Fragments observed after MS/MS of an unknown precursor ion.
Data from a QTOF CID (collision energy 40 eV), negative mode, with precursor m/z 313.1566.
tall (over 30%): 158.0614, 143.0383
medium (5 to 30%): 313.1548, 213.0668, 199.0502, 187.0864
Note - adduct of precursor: [M-H]-. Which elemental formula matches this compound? C18H22N2O3. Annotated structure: COc1cc(CNC(=O)C2(C)CCOCC2)c2ccccc2n1.
